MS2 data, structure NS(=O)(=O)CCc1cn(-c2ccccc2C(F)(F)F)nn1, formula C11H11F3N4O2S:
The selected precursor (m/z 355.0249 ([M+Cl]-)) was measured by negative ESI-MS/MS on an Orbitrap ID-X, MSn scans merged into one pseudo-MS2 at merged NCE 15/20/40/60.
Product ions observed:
# strong (30-100%)
79.9808 291.0421 319.0490 355.0270
# medium (5-30%)
61.9699 213.0644
